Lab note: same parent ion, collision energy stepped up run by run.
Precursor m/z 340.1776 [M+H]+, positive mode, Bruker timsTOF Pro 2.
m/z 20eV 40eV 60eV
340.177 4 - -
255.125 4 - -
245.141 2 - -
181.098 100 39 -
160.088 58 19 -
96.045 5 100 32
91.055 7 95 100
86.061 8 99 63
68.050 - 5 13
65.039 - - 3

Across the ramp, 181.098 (C9H13N2O2+) is the base peak at the low end and 91.055 (C7H7+) at the high end.
Question: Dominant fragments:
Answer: 181.098 C9H13N2O2+; 160.088 C9H10N3+; 96.045 C5H6NO+; 91.055 C7H7+; 86.061 C4H8NO+; 68.050 C4H6N+
Question: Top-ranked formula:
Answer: C18H21N5O2
Question: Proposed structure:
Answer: n1cnn(Cc2ccccc2)c1C1COCCN1Cc1cnoc1C
Question: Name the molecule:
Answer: 3-(1-benzyl-1H-1,2,4-triazol-5-yl)-4-[(5-methyl-1,2-oxazol-4-yl)methyl]morpholine
